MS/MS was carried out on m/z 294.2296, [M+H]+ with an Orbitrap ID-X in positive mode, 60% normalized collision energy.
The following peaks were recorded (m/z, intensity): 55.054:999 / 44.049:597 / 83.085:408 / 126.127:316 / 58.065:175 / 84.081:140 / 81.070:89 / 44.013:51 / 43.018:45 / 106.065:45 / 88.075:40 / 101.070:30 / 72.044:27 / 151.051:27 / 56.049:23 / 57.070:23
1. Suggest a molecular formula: C15H27N5O
2. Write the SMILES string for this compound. CCN(C(=O)Cn1nnnc1C(C)(C)C)C1CCCCC1
